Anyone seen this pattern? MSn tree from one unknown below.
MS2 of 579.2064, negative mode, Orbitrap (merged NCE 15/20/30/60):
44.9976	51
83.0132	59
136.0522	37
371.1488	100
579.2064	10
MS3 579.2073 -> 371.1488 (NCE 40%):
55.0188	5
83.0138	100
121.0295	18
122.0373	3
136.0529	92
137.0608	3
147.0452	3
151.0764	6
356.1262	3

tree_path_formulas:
C28H35O13- -(C7H12O7)-> C21H23O6-
Question: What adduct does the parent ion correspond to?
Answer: [M+HCOO]-
Question: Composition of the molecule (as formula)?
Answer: C27H34O11
Question: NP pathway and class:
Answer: Shikimates and Phenylpropanoids / Lignans / Dibenzylbutyrolactone lignans
Question: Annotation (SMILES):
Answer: COc1ccc(CC2C(=O)OCC2Cc2ccc(OC3OC(CO)C(O)C(O)C3O)c(OC)c2)cc1OC
Question: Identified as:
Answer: Styraxlignolide f
Question: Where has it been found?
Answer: Styrax japonicus
